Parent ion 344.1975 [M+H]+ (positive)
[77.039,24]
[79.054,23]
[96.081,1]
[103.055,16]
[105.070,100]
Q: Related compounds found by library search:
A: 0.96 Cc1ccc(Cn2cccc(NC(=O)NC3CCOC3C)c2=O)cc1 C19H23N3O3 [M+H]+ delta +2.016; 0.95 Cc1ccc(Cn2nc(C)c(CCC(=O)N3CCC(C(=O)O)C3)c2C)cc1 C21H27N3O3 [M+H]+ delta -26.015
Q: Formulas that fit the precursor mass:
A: C13H31Cl2N5O (-1.0 ppm), C19H25N3O3 (+1.8 ppm), C17H30NO4P (-3.0 ppm), C11H29N5O5S (+3.7 ppm); 40 CHNOPSFCl formulas within 10 ppm
Q: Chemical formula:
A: C19H25N3O3
Q: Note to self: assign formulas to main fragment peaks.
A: 105.070 C8H9+, 79.054 C6H7+, 77.039 C6H5+
Q: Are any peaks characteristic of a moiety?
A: 77.039 = phenyl
Q: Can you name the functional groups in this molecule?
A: amide; alcohol; benzene ring; pyrazole
Q: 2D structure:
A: Cc1ccccc1COCC(=O)NC1CC(Cn2cccn2)CC1O
Q: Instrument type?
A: Bruker timsTOF Pro 2
Q: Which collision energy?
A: 60 eV
Q: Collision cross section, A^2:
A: 183.9
